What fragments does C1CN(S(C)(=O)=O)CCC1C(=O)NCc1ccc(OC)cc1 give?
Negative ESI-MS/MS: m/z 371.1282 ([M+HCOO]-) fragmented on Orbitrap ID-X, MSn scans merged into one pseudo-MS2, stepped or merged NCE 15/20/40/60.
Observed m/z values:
intense: [44.9976; 93.9967; 325.1226]
moderate: [78.9733; 63.9624; 78.9858; 247.1450]
faint: [120.0454; 61.9706]
